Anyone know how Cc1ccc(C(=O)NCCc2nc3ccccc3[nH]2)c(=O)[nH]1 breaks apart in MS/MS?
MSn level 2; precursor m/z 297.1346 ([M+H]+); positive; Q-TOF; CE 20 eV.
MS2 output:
{136.040, 8} {145.077, 97} {153.067, 6} {162.104, 9} {279.125, 3} {297.135, 100}
CCS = 171.4
